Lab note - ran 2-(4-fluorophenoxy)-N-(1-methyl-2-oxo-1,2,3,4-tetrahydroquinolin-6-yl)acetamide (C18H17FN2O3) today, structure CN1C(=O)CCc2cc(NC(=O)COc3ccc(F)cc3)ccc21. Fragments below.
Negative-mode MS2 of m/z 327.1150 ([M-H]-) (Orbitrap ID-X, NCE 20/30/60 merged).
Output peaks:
large (above 30% of base peak): m/z 111.0247 269.1091 327.1150
medium (5-30%): m/z 254.0861 176.0713
small (below 5%): m/z 161.0477 160.0637 175.0872
